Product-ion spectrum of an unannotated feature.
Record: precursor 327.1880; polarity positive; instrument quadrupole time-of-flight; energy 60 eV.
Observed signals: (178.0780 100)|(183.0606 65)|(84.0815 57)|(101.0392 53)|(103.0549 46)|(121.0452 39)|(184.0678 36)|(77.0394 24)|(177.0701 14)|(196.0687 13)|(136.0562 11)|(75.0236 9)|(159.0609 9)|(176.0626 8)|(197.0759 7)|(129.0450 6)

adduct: [M+H]+
formula: C20H23FN2O
smiles: CN(CC(=O)NC(Cc1ccccc1)c1ccccc1F)C1CC1
